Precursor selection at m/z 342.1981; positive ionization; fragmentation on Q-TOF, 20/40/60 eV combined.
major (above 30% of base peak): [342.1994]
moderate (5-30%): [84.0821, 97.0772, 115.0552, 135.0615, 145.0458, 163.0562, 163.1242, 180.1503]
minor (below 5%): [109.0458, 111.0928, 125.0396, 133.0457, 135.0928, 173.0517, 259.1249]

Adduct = [M+H]+
Formula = C20H24FN3O
Rdbe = 10
Smiles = CCn1ccnc1C1CCCCN1C(=O)C1CC1c1ccc(F)cc1
